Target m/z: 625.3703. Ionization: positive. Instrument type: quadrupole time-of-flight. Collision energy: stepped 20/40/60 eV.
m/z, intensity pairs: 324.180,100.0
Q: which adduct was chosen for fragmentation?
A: [2M+Na]+
Q: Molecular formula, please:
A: C16H23N5O
